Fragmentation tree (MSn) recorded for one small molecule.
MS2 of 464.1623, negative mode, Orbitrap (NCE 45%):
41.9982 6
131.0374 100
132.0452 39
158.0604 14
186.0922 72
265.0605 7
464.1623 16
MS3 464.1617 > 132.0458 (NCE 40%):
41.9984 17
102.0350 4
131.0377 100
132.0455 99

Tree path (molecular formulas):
C28H22N3O4- -(C20H16N2O3)-> C8H6NO-
{"adduct": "[M-H]-", "formula": "C28H23N3O4", "smiles": "O=C1Nc2ccccc2C1C1CCN(C(=O)c2cccc(N3C(=O)c4ccccc4C3=O)c2)CC1"}
